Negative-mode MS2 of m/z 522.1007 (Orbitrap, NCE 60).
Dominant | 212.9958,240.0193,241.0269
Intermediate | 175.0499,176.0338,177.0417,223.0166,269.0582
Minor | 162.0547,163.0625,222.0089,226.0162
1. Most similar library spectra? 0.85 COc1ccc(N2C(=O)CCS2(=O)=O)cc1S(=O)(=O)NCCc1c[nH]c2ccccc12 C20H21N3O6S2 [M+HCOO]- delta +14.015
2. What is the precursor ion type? [M+HCOO]-
3. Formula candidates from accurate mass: C21H23N3O6S2 (-0.7 ppm), C17H23ClF3NO9 (+2.4 ppm), C18H24FN3O7S2 (-3.1 ppm), C14H27Cl2FN7O2PS (-4.3 ppm); 187 CHNOPSFCl formulas within 5 ppm
4. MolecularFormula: C21H23N3O6S2
5. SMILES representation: c1[nH]c2ccccc2c1CCNS(=O)(=O)c1cc(N2C(=O)CCS2(=O)=O)ccc1OCC
